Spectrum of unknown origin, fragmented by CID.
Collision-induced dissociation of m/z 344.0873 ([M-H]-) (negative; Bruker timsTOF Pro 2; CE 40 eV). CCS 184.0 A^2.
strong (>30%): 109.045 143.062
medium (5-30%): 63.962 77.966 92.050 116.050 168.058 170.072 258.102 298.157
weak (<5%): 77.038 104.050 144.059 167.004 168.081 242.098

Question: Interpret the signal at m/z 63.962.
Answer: O2S-
Question: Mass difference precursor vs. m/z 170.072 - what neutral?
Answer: C7H7FO2S
Question: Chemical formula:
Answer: C17H16FN3O2S
Question: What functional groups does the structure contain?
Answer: sulfonamide; benzene ring; imidazole; aryl fluoride
Question: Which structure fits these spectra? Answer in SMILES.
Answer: O=S(=O)(Cc1ccccc1F)NCc1ccccc1-n1ccnc1
